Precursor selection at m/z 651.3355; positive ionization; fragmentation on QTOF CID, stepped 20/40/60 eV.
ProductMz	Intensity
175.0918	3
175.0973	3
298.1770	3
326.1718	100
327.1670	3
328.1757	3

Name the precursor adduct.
[2M+H]+
Monoisotopic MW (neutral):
325.1651
Which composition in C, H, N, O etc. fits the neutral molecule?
C16H19N7O
What's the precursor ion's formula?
C32H39N14O2+
Which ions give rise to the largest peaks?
326.1718 C16H20N7O+; 175.0973 C9H11N4+
Q: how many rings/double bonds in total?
11
Can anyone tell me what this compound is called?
7-tert-butyl-N-methyl-N-[(pyrazin-2-yl)methyl]-[1,2,4]triazolo[1,5-a]pyrimidine-5-carboxamide
Canonical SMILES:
n12ncnc1nc(C(=O)N(C)Cc1cnccn1)cc2C(C)(C)C
